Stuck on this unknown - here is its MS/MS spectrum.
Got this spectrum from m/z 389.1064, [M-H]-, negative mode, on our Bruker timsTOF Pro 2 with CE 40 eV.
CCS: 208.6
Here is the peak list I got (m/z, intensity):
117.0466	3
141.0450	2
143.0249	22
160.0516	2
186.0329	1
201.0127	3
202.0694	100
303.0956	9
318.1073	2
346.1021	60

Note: [M-H]- assumed; M = 389.1064 + 1.0073 = 390.1137 Da.
Mass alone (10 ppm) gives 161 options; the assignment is C21H18N4O2S, error -3.5 ppm, RDBE 15.
Formulas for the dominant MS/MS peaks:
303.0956 C19H15N2S-, loss of C2H2N2O2
202.0694 C12H12NS-, loss of C9H5N3O2
143.0249 C8H3N2O-, loss of C13H14N2OS
117.0466 C7H5N2-, loss of C14H12N2O2S
Bond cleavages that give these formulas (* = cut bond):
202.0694 *c1csc(-c2ccc(C(C)C)cc2)n1
143.0249 *c1cccc(-c2nnco2)c1
We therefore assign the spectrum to CC(C)c1ccc(-c2nc(C(=O)Nc3cccc(-c4nnco4)c3)cs2)cc1, a compound of formula C21H18N4O2S.
